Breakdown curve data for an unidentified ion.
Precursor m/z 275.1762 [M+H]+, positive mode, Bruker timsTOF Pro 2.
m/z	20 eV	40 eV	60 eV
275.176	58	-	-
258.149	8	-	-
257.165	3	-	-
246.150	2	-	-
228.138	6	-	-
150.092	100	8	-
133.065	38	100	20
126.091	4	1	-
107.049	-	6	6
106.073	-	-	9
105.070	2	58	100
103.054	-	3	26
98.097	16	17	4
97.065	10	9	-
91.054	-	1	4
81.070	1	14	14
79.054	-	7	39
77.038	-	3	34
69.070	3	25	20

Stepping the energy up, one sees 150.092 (C9H12NO+) lose its lead to 105.070 (C8H9+).
1. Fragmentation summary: 150.092 C9H12NO+, 133.065 C9H9O+, 105.070 C8H9+, 103.054 C8H7+, 98.097 C6H12N+, 97.065 C6H9O+, 81.070 C6H9+, 79.054 C6H7+
2. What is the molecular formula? C16H22N2O2
3. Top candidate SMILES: NCC1(C(=O)NC2COc3ccccc3C2)CCCC1
